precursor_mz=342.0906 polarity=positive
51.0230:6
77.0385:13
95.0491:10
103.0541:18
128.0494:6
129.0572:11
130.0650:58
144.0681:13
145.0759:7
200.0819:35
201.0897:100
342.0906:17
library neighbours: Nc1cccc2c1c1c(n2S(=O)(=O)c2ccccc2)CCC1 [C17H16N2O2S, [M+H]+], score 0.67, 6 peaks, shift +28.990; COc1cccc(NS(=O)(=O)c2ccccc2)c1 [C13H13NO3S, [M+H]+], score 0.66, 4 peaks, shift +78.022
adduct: [M+H]+
formula: C17H15N3O3S
fragments: 201.0897 C11H11N3O+, 200.0819 C11H10N3O+, 145.0759 C9H9N2+, 144.0681 C9H8N2+, 77.0385 C6H5+
smiles: Cn1nc(-c2ccccc2NS(=O)(=O)c2ccccc2)ccc1=O
instrument: Orbitrap ID-X, MSn scans merged into one pseudo-MS2
collision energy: NCE 20/30/40/60 merged
